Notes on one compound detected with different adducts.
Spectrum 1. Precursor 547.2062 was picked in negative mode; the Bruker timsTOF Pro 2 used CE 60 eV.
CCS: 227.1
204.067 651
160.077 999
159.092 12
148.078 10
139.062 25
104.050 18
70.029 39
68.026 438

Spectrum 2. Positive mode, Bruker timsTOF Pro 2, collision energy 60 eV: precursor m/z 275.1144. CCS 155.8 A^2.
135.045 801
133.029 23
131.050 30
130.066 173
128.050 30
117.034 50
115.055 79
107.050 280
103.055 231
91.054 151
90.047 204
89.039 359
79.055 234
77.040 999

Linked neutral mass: 274.1067 from 547.2062 as [2M-H]-; 274.1071 from 275.1144 as [M+H]+
Which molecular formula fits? C13H14N4O3. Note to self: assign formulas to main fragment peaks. from the [M+H]+ precursor, 135.045 C8H7O2+; 107.050 C7H7O+; 89.039 C7H5+; 79.055 C6H7+; 77.040 C6H5+. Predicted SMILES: O=C(CCn1ccnn1)NCc1cccc(C(=O)O)c1.
